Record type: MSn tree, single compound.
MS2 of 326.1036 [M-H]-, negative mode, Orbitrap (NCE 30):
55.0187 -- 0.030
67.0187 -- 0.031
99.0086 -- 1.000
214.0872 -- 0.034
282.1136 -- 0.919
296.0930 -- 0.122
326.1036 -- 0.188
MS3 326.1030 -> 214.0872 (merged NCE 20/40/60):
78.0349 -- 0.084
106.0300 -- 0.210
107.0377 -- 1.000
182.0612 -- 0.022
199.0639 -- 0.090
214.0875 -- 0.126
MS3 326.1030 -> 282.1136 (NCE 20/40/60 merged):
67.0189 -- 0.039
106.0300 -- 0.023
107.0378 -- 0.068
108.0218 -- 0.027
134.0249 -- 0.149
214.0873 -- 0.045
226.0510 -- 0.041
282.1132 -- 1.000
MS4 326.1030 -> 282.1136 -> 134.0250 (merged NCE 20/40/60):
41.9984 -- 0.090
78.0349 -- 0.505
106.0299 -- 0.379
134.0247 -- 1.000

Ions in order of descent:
C18H16NO5- -(C5H4O3)-> C13H12NO2-
C18H16NO5- -(CO2)-> C17H16NO3- -(C10H12O)-> C7H4NO2-
1. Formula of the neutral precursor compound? C18H17NO5
2. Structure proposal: O=C(O)C1CC(=O)N(c2ccc(Oc3ccccc3OC)cc2)C1
